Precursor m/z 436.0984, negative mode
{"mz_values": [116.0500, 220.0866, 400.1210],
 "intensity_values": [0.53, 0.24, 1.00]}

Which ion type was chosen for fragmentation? [M+Cl]-. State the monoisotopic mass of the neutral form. 401.1288. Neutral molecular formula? C22H16FN5O2. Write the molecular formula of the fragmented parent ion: C22H16ClFN5O2-. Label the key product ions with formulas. 400.1210 C22H15FN5O2-. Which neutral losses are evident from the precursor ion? ClH (hydrogen chloride) to 400.1210. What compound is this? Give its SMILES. NC(=O)c1cc(NC(=O)c2cn(-c3ccccc3)nc2-c2ccncc2)ccc1F. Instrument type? Orbitrap ID-X. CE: merged NCE 15/20/60.
